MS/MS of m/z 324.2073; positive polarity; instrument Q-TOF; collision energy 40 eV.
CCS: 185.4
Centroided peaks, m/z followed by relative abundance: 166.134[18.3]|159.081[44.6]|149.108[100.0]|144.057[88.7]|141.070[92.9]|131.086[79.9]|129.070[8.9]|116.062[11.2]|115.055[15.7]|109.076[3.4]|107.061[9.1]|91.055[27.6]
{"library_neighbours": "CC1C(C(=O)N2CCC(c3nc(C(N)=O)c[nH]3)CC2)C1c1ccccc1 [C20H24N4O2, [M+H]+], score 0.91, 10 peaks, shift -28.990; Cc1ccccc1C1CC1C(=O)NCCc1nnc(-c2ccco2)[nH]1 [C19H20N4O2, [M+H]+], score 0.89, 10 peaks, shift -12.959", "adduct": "[M+H]+", "formula": "C20H25N3O", "fragments": "159.081 C11H11O+, 149.108 C9H13N2+, 141.070 C11H9+, 131.086 C10H11+, 91.055 C7H7+", "smiles": "CC1C(C(=O)NC(c2ncccn2)C(C)(C)C)C1c1ccccc1", "name": "N-[2,2-dimethyl-1-(pyrimidin-2-yl)propyl]-2-methyl-3-phenylcyclopropane-1-carboxamide"}
